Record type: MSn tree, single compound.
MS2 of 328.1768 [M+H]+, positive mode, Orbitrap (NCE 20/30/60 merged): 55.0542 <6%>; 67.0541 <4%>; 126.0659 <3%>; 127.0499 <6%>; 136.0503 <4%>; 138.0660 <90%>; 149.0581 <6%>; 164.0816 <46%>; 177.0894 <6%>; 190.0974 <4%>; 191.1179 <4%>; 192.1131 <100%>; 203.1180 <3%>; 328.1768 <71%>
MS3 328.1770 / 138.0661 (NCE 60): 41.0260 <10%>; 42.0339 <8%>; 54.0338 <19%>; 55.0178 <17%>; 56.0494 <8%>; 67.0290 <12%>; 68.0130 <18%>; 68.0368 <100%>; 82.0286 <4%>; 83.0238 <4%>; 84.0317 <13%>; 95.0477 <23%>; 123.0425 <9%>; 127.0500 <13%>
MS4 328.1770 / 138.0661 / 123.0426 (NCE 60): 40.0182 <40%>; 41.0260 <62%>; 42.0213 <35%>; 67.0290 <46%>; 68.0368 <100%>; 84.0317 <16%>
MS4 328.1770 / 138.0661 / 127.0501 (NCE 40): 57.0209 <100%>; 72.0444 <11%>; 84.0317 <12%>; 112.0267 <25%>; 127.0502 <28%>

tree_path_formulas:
C17H22N5O2+, minus C11H14N2O gives C6H8N3O+, minus CH3 gives C5H5N3O+
FORMULA: C17H21N5O2
SMILES: COc1cnc(N2CCC(COc3ccc(C4CC4)nn3)C2)nc1
NAME: 3-cyclopropyl-6-{[1-(5-methoxypyrimidin-2-yl)pyrrolidin-3-yl]methoxy}pyridazine
